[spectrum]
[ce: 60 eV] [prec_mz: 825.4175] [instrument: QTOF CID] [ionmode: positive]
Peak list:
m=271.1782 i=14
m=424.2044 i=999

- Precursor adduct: [2M+Na]+
- What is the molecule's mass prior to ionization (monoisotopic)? 401.2137
- Which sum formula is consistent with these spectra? C22H31N3O2S
- Any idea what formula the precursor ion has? C44H62N6NaO4S2+
- Structure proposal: O=C(NCCc1cccs1)N1CCN(C(=O)C23CC4CC(CC(C4)C2)C3)CC1
